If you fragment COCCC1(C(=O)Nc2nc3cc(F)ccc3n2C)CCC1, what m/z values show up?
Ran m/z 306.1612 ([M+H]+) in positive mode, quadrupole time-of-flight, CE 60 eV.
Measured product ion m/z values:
mz: 77.040, int: 31
mz: 79.055, int: 100
mz: 81.071, int: 98 C6H9+
mz: 150.060, int: 9 C8H7FN2+
mz: 177.034, int: 16
mz: 178.079, int: 9 C9H9FN3+
mz: 190.079, int: 8 C10H9FN3+
mz: 192.058, int: 40 C9H7FN3O+
